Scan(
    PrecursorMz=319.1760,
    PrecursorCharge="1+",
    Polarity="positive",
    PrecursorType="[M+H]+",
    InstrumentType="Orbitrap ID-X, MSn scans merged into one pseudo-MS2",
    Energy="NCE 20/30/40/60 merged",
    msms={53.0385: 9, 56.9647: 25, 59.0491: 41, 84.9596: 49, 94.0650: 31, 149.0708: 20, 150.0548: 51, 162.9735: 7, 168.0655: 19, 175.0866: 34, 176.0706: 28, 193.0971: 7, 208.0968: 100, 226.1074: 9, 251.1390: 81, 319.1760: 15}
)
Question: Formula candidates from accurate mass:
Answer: C12H26F3N2O2P (+1.0 ppm), C16H22N4O3 (-1.5 ppm), C8H24ClFN8O2 (-2.4 ppm), C11H22F4N4O2 (+2.6 ppm), C11H25F3N4OS (-4.4 ppm); 14 CHNOPSFCl formulas within 5 ppm
Question: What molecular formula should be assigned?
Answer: C16H22N4O3
Question: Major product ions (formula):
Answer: 251.1390 C13H19N2O3+; 208.0968 C11H14NO3+; 150.0548 C8H8NO2+
Question: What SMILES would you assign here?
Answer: COCCn1c(C)cc(C)c(C(=O)NCCn2cccn2)c1=O
